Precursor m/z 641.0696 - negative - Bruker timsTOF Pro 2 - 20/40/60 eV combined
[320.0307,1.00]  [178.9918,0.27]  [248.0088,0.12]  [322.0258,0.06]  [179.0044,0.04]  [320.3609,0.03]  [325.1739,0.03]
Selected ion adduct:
[2M-H]-
What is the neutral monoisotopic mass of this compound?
321.0380
Determine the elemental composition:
C13H11ClF3NO3
Composition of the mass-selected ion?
C26H21Cl2F6N2O6-
Exercise: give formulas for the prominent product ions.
320.0307 C13H10ClF3NO3-
Molecular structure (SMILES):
c1(C(F)(F)F)cc(Cl)cc(C(=O)NC2CC(C(=O)O)C2)c1
